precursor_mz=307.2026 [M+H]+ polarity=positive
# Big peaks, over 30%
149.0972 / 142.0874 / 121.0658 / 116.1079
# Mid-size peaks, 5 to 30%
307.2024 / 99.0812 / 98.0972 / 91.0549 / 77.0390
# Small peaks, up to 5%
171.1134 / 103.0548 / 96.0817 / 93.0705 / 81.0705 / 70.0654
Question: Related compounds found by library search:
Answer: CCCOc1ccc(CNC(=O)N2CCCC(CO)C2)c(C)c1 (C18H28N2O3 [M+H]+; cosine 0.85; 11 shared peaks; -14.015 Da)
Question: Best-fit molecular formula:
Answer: C17H26N2O3
Question: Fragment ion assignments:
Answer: 149.0972 C10H13O+; 142.0874 C7H12NO2+; 121.0658 C8H9O+; 116.1079 C6H14NO+; 98.0972 C6H12N+
Question: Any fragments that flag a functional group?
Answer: 91.0549 = benzyl/tropylium, 77.0390 = phenyl
Question: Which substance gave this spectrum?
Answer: N-[(4-ethoxy-3-methylphenyl)methyl]-2-(hydroxymethyl)-2-methylpyrrolidine-1-carboxamide
Question: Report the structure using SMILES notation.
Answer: CCOc1ccc(CNC(=O)N2CCCC2(C)CO)cc1C
Question: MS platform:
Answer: Bruker timsTOF Pro 2
Question: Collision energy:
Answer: 20/40/60 eV combined
Question: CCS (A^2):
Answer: 183.5
